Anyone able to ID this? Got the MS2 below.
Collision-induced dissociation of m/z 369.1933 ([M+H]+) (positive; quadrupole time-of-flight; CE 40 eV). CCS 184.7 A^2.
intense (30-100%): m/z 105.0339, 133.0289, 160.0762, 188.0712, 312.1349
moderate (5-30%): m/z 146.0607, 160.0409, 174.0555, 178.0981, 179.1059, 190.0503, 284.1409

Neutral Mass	368.1848
Precursor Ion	C20H25N4O3+
Fragments	312.1349 C17H18N3O3+, 188.0712 C11H10NO2+, 160.0762 C10H10NO+, 133.0289 C8H5O2+, 105.0339 C7H5O+
Diagnostic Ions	105.0339 = benzoyl
Formula	C20H24N4O3
Rdbe	11
Groups	amide, benzene ring, morpholine, pyrazole
Smiles	CCn1cc(C2CN(C(=O)c3ccc(C(=O)NC4CC4)cc3)CCO2)cn1
